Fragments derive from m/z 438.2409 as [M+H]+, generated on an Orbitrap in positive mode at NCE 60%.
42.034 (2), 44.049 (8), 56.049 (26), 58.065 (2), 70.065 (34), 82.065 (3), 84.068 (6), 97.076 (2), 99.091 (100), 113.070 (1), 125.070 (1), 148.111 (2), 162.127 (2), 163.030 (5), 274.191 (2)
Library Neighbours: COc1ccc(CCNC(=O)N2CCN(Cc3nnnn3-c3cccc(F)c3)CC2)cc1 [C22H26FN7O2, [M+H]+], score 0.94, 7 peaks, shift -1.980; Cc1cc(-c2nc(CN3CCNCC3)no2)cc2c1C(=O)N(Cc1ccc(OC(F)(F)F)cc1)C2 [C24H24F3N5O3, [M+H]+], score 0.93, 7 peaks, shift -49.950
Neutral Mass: 437.2339
Formula: C23H28FN7O
Smiles: CC(C)(C)c1ccc(NC(=O)N2CCN(Cc3nnnn3-c3ccc(F)cc3)CC2)cc1
